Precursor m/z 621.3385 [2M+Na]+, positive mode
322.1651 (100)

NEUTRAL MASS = 299.1746
FORMULA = C16H21N5O
INSTRUMENT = Bruker timsTOF Pro 2
COLLISION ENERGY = 20 eV
CCS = 262.8
